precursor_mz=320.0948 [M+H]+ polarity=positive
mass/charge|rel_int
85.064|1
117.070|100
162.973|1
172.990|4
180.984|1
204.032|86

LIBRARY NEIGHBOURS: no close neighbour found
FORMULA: C16H17NO4S
SMILES: CN(C(=O)c1ccc(S(C)(=O)=O)o1)C1CCc2ccccc21
INSTRUMENT: Orbitrap ID-X
COLLISION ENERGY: NCE 20
